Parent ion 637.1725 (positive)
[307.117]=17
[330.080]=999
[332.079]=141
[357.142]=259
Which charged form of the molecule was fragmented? [2M+Na]+. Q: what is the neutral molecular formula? C12H21NO4S2. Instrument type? Bruker timsTOF Pro 2. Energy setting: 20/40/60 eV combined. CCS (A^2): 246.0.
